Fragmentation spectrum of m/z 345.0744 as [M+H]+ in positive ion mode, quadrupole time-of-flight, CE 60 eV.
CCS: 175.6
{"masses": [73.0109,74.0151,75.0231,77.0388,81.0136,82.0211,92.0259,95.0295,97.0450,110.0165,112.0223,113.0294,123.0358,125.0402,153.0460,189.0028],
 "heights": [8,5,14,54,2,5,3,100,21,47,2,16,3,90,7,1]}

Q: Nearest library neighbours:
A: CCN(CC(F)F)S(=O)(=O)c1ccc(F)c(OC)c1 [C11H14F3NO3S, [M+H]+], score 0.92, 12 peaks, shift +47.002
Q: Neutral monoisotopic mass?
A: 344.0665
Q: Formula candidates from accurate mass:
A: C10H14ClN8O2P (+1.6 ppm), C14H17FN2O3S2 (+1.9 ppm), C9H13ClN10OS (-3.4 ppm), C13H20Cl2F2N2S (-6.1 ppm), C11H13FN6O4S (-9.2 ppm); 116 CHNOPSFCl formulas within 10 ppm
Q: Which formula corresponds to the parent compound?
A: C14H17FN2O3S2
Q: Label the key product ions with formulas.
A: 125.0402 C7H6FO+, 95.0295 C6H4F+, 77.0388 C6H5+
Q: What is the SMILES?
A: COc1cc(S(=O)(=O)N(C)CCc2ncc(C)s2)ccc1F
